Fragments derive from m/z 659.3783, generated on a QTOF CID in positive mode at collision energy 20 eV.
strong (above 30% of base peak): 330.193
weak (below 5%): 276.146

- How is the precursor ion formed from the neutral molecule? [2M+H]+
- What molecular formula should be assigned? C17H23N5O2
- Identify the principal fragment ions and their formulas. 330.193 C17H24N5O2+
- Structure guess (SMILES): O=C1CC(C(=O)N2CCN(c3ncccn3)CC2)CN1CC1CC1
